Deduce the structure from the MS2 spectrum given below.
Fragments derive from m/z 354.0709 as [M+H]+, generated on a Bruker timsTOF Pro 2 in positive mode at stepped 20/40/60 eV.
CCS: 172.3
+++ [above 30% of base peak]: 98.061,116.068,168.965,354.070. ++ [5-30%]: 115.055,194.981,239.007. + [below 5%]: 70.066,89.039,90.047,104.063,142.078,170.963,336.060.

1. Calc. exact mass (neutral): 353.0627
2. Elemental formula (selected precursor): C16H21BrNO3+
3. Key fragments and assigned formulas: 194.981 C9H8Br+, 168.965 C7H6Br+, 98.061 C5H8NO+
4. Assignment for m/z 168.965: C7H6Br+
5. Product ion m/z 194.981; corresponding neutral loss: C7H13NO3
6. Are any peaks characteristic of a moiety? 70.066 = pyrrolinium (proline/pyrrolidine immonium)
7. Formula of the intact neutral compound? C16H20BrNO3
8. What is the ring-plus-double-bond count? 7
9. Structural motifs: carboxylic acid, amide, benzene ring, pyrrolidine, aryl bromide
10. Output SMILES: O=C(O)C1CCN(C(=O)CCCCc2ccc(Br)cc2)C1
11. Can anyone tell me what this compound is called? 1-[5-(4-bromophenyl)pentanoyl]pyrrolidine-3-carboxylic acid
